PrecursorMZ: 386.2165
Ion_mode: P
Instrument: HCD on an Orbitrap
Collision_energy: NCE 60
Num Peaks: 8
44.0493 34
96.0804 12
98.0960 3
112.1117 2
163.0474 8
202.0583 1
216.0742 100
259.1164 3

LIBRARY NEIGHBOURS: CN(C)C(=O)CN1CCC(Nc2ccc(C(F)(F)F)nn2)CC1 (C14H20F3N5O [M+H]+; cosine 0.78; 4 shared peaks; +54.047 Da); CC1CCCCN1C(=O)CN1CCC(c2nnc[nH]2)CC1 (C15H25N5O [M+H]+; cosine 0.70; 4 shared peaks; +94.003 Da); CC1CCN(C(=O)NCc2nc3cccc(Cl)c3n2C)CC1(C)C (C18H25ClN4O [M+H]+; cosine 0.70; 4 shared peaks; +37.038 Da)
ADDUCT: [M+H]+
FORMULA: C18H26F3N5O
FRAGMENTS: 216.0742 C9H9F3N3+; 96.0804 C6H10N+; 44.0493 C2H6N+
SMILES: O=C(CN1CCC(Nc2cc(C(F)(F)F)ncn2)CC1)N1CCCCCC1
